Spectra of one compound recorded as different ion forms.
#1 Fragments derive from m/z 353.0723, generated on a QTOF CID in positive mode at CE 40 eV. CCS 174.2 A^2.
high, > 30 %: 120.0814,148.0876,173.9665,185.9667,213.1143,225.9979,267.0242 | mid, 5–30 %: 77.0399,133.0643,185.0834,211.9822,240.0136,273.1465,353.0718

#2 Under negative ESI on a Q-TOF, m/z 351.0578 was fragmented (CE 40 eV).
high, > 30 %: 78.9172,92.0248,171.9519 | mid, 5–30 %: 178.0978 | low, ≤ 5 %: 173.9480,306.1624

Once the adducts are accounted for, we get 352.0650 from 353.0723 as [M+H]+; 352.0651 from 351.0578 as [M-H]-.
Formula: C13H17BrN6O
Fragments: from the [M-H]- precursor, 178.0978 C9H12N3O-; 171.9519 C4H3BrN3-; 92.0248 C4H2N3-; 78.9172 Br-
Smiles: COCc1n[nH]c(C2CCCCN2c2ncncc2Br)n1
Name: 5-bromo-4-{2-[3-(methoxymethyl)-1H-1,2,4-triazol-5-yl]piperidin-1-yl}pyrimidine
